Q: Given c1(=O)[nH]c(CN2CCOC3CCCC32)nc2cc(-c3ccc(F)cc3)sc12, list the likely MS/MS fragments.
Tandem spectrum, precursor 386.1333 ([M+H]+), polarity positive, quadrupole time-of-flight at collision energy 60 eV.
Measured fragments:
140.108:100 <C8H14NO+>; 158.041:15; 204.029:14; 220.024:6; 229.024:32 <C12H6FN2S+>; 230.008:17 <C12H5FNOS+>; 232.023:44; 247.035:18 <C12H8FN2OS+>
Collision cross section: 194.4
